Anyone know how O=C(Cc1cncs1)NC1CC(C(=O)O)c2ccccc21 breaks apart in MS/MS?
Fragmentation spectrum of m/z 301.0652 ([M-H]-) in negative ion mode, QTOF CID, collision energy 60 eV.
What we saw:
66.0347:2
70.9954:54
96.9992:9
98.0061:85
115.0545:100
